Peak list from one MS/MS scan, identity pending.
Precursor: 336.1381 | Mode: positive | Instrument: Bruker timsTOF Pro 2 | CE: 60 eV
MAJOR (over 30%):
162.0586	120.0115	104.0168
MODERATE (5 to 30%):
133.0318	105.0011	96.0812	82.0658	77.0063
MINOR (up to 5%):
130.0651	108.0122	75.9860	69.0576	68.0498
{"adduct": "[M+H]+", "formula": "C16H21N3O3S", "smiles": "CC1CS(=O)(=O)CCN1Cc1nc(CCc2ccccc2)no1"}
